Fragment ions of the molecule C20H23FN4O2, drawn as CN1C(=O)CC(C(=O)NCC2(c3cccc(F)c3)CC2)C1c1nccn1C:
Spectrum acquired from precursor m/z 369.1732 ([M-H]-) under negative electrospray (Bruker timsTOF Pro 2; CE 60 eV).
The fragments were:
ions = [(81.0462, 283, "C4H5N2-"), (95.0309, 241, "C6H4F-"), (96.0080, 148, "C4H2NO2-"), (96.0461, 123), (105.0489, 133), (106.0538, 999, "C6H6N2-"), (115.0544, 209, "C9H7-"), (121.0751, 155, "C7H9N2-"), (124.0387, 121, "C6H6NO2-"), (135.0605, 364, "C9H8F-"), (161.0591, 334), (189.0534, 300, "C9H7N3O2-")]
Collision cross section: 192.5
